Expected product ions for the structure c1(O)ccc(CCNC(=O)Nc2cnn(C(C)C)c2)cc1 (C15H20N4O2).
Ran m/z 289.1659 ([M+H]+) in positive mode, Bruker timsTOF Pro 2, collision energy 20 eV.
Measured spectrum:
• [84.0560,3] "C3H6N3+"
• [110.0354,17] "C4H4N3O+"
• [121.0652,94] "C8H9O+"
• [126.1029,2] "C6H12N3+"
• [138.0916,17] "C8H12NO+"
• [152.0822,46] "C7H10N3O+"
• [247.1193,61] "C12H15N4O2+"
• [289.1664,100] "C15H21N4O2+"
